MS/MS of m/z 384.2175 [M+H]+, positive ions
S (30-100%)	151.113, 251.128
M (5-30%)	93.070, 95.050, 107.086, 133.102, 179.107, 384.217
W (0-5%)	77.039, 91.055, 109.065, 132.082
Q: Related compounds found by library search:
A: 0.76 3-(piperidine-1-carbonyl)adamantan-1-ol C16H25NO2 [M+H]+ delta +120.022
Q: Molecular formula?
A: C23H29NO4
Q: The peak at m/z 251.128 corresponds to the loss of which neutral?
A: C9H11N
Q: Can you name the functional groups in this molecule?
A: ester; amide; alcohol; benzene ring
Q: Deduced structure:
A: CC(OC(=O)C12CC3CC(CC(O)(C3)C1)C2)C(=O)N1CCCc2ccccc21
Q: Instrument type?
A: Bruker timsTOF Pro 2
Q: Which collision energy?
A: 20/40/60 eV combined
Q: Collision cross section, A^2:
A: 197.0
